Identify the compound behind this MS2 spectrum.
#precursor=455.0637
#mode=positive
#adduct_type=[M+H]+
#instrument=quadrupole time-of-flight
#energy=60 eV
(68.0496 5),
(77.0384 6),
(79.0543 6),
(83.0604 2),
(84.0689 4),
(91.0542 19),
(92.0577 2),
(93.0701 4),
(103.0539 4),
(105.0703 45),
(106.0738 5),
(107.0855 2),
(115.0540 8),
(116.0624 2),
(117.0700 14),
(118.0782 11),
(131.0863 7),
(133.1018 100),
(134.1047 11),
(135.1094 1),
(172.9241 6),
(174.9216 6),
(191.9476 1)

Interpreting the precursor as [M+H]+ gives M = 455.0637 - 1.0073, i.e. 454.0564 Da.
Allowing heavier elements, C19H23BrN2O4S fits at +0.5 ppm (RDBE 9).
The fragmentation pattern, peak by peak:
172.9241 C5H2BrO2+, loss of C14H22N2O2S
133.1018 C10H13+, loss of C9H11BrN2O4S
131.0863 C10H11+, loss of C9H13BrN2O4S
118.0782 C9H10+, loss of C10H14BrN2O4S
117.0700 C9H9+, loss of C10H15BrN2O4S
115.0540 C9H7+, loss of C10H17BrN2O4S
77.0384 C6H5+, loss of C13H19BrN2O4S; phenyl
With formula C19H23BrN2O4S, the structure that explains the spectrum is Cc1cc(C)c(C)c(S(=O)(=O)N2CCN(C(=O)c3ccc(Br)o3)CC2)c1C.
